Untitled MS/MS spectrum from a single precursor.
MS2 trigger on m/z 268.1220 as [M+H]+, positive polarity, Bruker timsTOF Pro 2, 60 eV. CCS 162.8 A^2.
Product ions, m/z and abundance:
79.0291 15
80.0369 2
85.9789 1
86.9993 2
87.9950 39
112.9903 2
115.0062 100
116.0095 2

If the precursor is [M+H]+, then M = 268.1220 - 1.0073 = 267.1147 Da.
formula_candidates=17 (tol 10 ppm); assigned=C13H18ClN3O; error=+3.3 ppm; rdbe=6
The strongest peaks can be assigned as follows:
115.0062 C4H4ClN2+, loss of C9H15NO
79.0291 C4H3N2+, loss of C9H16ClNO
Suggested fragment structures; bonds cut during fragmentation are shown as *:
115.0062 *Cn1cc(Cl)cn1
79.0291 *Cn1cc(*)cn1
Output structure c1nn(CC(=O)N(C2CCCC2)C2CC2)cc1Cl, formula C13H18ClN3O.
